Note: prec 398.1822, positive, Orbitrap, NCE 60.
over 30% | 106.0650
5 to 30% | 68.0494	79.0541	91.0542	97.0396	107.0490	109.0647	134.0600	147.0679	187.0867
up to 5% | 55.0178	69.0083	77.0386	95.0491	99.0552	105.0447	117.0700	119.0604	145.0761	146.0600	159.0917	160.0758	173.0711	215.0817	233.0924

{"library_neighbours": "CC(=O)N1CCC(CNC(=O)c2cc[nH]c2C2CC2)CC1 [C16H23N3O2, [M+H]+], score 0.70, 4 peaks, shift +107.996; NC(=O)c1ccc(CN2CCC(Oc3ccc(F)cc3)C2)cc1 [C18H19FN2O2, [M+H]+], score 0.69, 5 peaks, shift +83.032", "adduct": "[M+H]+", "formula": "C20H23N5O4", "precursor_ion": "C20H24N5O4+", "smiles": "CCc1nnc(C2CC(O)CN2C(=O)C2=NN(c3cccc(C)c3)C(=O)CC2)o1"}
